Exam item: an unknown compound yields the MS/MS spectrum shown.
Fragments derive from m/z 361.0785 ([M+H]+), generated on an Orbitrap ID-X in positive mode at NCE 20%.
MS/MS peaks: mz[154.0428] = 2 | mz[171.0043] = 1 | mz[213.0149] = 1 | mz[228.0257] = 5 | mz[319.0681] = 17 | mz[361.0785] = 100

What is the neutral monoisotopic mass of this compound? 360.0715. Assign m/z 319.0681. C14H15N4OS2+. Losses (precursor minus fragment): C2H2O (ketene) to 319.0681. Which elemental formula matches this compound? C16H16N4O2S2. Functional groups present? amide; methoxy; aniline nitrogen; benzene ring; thiazole. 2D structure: COc1ccccc1Nc1nc(-c2sc(NC(C)=O)nc2C)cs1.
